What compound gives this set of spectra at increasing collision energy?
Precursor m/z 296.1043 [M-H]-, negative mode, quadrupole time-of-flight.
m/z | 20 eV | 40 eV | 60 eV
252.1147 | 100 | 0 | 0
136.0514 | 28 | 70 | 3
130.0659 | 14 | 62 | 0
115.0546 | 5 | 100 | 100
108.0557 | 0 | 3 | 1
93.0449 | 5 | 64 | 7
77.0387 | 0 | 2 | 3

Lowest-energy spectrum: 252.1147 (C15H14N3O-) on top. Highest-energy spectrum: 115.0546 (C9H7-) on top.
{"fragments": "252.1147 C15H14N3O-; 136.0514 C6H6N3O-; 130.0659 C9H8N-; 115.0546 C9H7-; 93.0449 C5H5N2-", "formula": "C16H15N3O3", "smiles": "c1c(C)ncnc1C(=O)NC1CC(C(=O)O)c2ccccc21"}
